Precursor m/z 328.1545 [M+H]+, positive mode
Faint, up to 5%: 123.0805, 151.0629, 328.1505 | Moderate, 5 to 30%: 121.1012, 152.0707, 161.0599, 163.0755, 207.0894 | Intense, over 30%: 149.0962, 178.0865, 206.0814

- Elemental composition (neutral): C19H21NO4
- Structure, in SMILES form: Cc1cc(C)cc(OC(C)C(=O)Nc2ccc3c(c2)OCCO3)c1
- Instrument: Orbitrap ID-X
- CE: NCE 30
